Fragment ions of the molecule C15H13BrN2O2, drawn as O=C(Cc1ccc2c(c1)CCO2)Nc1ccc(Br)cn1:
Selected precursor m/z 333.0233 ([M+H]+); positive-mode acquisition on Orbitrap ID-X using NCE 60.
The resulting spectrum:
**tall (above 30% of base peak)** 133.0645 [C9H9O+]; 172.9709 [C5H6BrN2+]
**medium (5-30%)** 94.0522 [C5H6N2+]
**short (below 5%)** 105.0695 [C8H9+]; 173.9550
